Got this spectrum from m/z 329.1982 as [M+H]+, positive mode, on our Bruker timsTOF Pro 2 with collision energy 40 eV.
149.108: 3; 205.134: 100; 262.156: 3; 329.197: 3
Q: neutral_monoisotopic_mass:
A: 328.1899
Q: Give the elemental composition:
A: C18H24N4O2
Q: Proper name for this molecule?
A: 3-[(3-cyclopropyl-1,2,4-oxadiazol-5-yl)methyl]-1-(2-ethylpyridin-4-yl)piperidin-3-ol
Q: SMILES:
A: CCc1cc(N2CCCC(O)(Cc3nc(C4CC4)no3)C2)ccn1
